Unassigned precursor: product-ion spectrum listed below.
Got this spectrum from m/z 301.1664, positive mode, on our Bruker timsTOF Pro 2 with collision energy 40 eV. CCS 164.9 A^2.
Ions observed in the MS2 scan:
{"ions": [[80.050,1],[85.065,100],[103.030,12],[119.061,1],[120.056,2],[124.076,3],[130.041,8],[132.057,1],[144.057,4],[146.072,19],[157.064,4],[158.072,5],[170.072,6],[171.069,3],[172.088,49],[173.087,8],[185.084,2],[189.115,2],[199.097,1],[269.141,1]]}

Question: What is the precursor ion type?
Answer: [M+H]+
Question: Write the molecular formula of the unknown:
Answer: C16H20N4O2
Question: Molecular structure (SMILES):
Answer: COC1(C(=O)N2CCN(c3cccc(C#N)n3)CC2)CCC1
Question: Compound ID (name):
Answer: 6-[4-(1-methoxycyclobutanecarbonyl)piperazin-1-yl]pyridine-2-carbonitrile
